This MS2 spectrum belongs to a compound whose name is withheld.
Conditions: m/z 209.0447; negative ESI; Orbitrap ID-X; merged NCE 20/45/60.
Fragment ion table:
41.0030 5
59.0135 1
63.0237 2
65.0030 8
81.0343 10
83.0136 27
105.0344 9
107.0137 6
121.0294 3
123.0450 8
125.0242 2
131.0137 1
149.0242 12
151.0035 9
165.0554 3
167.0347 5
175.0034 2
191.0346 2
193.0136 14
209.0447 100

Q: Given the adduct [M-H]-, what is the neutral mass? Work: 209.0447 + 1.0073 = 210.0520 Da.
With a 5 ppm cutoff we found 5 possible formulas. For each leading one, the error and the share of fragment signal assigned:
C5H11ClN4O3 0.0 ppm, 35%
C11H11FOS +2.4 ppm, 27%
C8H12F2O2S -3.0 ppm, 85%
C10H10O5 -4.0 ppm, 99%
Going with C10H10O5 here - most fragments fit it, -4.0 ppm off, RDBE 6.
Fragment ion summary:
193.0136 C9H5O5-, loss of CH4
167.0347 C8H7O4-, loss of C2H2O
151.0035 C7H3O4-, loss of C3H6O
149.0242 C8H5O3-, loss of C2H4O2
123.0450 C7H7O2-, loss of C3H2O3
107.0137 C6H3O2-, loss of C4H6O3
105.0344 C7H5O-, loss of C3H4O4
81.0343 C5H5O-, loss of C5H4O4
41.0030 C2HO-, loss of C8H8O4
Our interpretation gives 2,4-Diacetylphloroglucinol (C10H10O5): CC(=O)c1c(O)cc(O)c(C(C)=O)c1O
Which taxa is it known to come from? Pseudomonas fluorescens, Pseudomonas protegens
